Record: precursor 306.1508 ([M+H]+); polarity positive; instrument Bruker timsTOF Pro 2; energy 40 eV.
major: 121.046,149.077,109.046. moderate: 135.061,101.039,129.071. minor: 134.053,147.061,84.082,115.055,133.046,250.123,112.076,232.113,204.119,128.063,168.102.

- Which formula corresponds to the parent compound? C17H20FNO3
- Predicted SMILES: CC1(C(=O)O)CCN(C(=O)C2(c3ccc(F)cc3)CCC2)C1
